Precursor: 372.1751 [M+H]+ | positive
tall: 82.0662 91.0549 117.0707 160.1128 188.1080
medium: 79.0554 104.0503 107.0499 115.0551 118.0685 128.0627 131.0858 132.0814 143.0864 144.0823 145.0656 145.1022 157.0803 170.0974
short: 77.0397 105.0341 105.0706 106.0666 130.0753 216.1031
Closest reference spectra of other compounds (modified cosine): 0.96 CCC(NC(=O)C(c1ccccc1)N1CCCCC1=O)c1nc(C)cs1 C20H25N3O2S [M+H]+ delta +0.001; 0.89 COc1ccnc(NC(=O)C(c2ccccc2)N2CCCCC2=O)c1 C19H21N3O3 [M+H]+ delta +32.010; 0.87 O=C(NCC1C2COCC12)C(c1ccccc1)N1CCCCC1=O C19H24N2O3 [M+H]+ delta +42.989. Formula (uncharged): C20H25N3O2S. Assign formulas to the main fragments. 188.1080 C12H14NO+, 160.1128 C11H14N+, 117.0707 C9H9+, 91.0549 C7H7+, 82.0662 C5H8N+. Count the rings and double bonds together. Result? 10. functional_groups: amide, lactam, benzene ring, thiazole. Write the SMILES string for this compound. c1cccc(C(C(=O)Nc2ncc(C(C)(C)C)s2)N2CCCCC2=O)c1. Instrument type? Bruker timsTOF Pro 2. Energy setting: 60 eV. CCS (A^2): 193.7.
